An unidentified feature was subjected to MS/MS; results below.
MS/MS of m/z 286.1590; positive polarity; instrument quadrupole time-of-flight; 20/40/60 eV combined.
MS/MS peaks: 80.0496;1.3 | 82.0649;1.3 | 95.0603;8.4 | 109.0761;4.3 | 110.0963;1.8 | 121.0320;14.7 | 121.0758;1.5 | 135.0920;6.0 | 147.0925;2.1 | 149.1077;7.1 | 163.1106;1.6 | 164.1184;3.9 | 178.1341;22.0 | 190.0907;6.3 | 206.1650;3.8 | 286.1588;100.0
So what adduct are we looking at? [M+H]+. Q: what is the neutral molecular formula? C13H23N3O2S. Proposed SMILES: C(CN1CCCC(c2cc(C)[nH]n2)C1)CS(C)(=O)=O.
